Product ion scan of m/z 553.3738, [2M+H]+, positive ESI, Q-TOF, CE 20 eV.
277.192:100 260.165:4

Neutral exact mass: 276.1838. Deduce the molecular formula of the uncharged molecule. C16H24N2O2. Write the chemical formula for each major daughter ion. 277.192 C16H25N2O2+, 260.165 C16H22NO2+. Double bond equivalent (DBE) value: 6. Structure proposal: CCC(Oc1ccccc1C)C(=O)N1CCCC(N)C1.
